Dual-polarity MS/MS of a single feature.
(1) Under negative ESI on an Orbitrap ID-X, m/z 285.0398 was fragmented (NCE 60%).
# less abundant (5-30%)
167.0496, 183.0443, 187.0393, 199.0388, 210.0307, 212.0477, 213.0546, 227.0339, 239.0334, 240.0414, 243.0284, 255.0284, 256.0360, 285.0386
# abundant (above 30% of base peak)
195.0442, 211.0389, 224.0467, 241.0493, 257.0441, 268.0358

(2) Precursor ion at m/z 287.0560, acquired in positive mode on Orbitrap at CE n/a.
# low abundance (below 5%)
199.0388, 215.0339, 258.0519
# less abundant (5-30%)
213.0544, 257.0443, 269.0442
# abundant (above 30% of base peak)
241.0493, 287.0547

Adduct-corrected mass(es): 286.0471 from 285.0398 as [M-H]-, 286.0487 from 287.0560 as [M+H]+.
Formula: C15H10O6
Fragments: from the [M+H]+ precursor, 269.0442 C15H9O5+, 257.0443 C14H9O5+, 241.0493 C14H9O4+, 213.0544 C13H9O3+
Np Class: Polyketides; Polycyclic aromatic polyketides
Smiles: O=C1c2cc(O)cc(O)c2C(=O)c2c(O)cc(CO)cc21
Name: Citreorosein
